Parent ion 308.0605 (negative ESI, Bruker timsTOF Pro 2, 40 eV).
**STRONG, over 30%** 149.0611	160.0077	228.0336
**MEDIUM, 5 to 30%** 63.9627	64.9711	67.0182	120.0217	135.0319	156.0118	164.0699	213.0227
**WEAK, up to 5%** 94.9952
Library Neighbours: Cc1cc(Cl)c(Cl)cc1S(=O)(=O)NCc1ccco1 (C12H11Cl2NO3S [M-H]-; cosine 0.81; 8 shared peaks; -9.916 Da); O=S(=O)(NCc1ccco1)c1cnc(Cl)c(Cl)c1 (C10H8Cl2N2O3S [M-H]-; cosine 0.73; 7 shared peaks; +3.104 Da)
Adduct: [M-H]-
Neutral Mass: 309.0671
Formula: C14H15NO5S
Fragments: 228.0336 C9H10NO4S-; 213.0227 C9H9O4S-; 160.0077 C5H6NO3S-; 149.0611 C9H9O2-; 64.9711 HO2S-
Smiles: CCOC(=O)c1cccc(S(=O)(=O)NCc2ccco2)c1
